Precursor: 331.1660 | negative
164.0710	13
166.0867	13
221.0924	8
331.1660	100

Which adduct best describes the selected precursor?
[M-H]-
So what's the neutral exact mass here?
332.1736
What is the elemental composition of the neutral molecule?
C18H24N2O4
Q: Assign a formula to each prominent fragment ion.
221.0924 C11H13N2O3-; 166.0867 C9H12NO2-; 164.0710 C9H10NO2-
Which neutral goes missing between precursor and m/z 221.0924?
C7H10O
Detected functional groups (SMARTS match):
ester, amide, methoxy, benzene ring
Canonical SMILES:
COC(=O)c1ccc(NC(=O)CNC(=O)C2CCCCC2)c(C)c1
MS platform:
Orbitrap ID-X
Which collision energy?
20% (normalized)
